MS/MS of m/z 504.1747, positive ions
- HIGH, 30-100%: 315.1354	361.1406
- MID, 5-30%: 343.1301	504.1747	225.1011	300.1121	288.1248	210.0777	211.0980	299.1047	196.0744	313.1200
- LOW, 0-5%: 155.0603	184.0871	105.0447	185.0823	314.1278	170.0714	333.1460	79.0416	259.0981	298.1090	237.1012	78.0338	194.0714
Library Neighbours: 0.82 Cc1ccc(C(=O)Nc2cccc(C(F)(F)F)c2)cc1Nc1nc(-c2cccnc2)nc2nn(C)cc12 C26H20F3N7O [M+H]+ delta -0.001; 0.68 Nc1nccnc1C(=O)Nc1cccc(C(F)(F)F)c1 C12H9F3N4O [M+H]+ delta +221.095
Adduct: [M+H]+
Candidate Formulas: C26H20F3N7O (-1.4 ppm), C22H26ClN7O5 (-1.9 ppm), C22H28ClF6NO3 (+2.5 ppm), C21H31FN3O6PS (+3.8 ppm), C32H26NO3P (+4.8 ppm); 181 CHNOPSFCl formulas within 5 ppm
Formula: C26H20F3N7O
Rdbe: 19
Class: Benzene and substituted derivatives / Anilides
Smiles: Cc1ccc(C(=O)Nc2cccc(C(F)(F)F)c2)cc1Nc1nc(-c2cccnc2)nc2c1cnn2C
Name: NVP-BHG712
Instrument: Orbitrap ID-X, MSn scans merged into one pseudo-MS2
Collision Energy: NCE 20/30/40/45/60 merged
